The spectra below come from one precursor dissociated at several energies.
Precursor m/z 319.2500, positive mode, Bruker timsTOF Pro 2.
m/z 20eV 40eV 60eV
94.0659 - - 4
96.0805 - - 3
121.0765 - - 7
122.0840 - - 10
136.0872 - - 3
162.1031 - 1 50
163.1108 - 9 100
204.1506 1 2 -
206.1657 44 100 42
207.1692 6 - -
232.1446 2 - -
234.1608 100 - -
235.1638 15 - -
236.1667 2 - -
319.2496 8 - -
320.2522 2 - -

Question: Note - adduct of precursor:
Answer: [M+H]+
Question: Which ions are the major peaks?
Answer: 234.1608 C13H20N3O+; 206.1657 C12H20N3+; 162.1031 C9H12N3+
Question: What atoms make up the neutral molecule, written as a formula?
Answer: C18H30N4O
Question: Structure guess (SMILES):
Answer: Cc1nc(NC(C)C(=O)N2CCCCC2)nc(C)c1CC(C)C
Question: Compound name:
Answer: 2-{[4,6-dimethyl-5-(2-methylpropyl)pyrimidin-2-yl]amino}-1-(piperidin-1-yl)propan-1-one
